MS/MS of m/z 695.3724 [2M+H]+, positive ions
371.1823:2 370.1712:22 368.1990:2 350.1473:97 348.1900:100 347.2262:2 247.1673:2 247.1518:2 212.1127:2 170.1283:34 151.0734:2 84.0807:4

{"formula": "C16H24F3N3O2", "precursor_ion": "C32H49F6N6O4+", "fragments": "170.1283 C8H16N3O+; 84.0807 C5H10N+", "diagnostic_ions": "84.0807 = tetrahydropyridinium (piperidine type)", "smiles": "O=C(C1CCCCC1C(F)(F)F)N1CCC(N2CCNC2=O)CC1", "name": "1-{1-[2-(trifluoromethyl)cyclohexanecarbonyl]piperidin-4-yl}imidazolidin-2-one", "instrument": "Bruker timsTOF Pro 2", "collision_energy": "20/40/60 eV combined", "ccs": "255.8"}
